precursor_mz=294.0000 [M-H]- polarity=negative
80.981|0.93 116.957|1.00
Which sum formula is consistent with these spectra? C13H10ClNO3S
Product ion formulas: 116.957 C4H2ClS-; 80.981 C4HS-
Structure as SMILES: COC(=O)c1cccc(NC(=O)c2ccc(Cl)s2)c1
Instrument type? Bruker timsTOF Pro 2
Collision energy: 40 eV
Collision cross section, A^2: 166.2
